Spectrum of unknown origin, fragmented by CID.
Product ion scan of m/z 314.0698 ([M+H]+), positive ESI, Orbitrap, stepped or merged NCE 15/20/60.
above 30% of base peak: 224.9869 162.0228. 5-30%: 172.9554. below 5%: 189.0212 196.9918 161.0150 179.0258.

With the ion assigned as [M+H]+, the free molecule has mass 314.0698 - 1.0073 = 313.0625.
Mass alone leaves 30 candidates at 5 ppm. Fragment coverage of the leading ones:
C11H9F2N5O4 +0.8 ppm, 96%
C7H14ClFN7O2P +1.9 ppm, 100%
C10H16FNO7S -2.0 ppm, 99%
C14H17ClNO3P -3.0 ppm, 97%
C15H17Cl2NO2 -3.5 ppm, 97%
The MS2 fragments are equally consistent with C15H17Cl2NO2 and with C7H14ClFN7O2P; C15H17Cl2NO2 is the formula (-3.5 ppm, RDBE 7).
Interpreting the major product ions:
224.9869 C11H7Cl2O+, loss of C4H11NO
162.0228 C10H7Cl+, loss of C5H11ClNO2
Fragments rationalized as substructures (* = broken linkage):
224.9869 *Cc1ccc(-c2ccc(Cl)cc2Cl)o1
The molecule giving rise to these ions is CC(C)(CO)NCc1ccc(-c2ccc(Cl)cc2Cl)o1 (C15H17Cl2NO2).
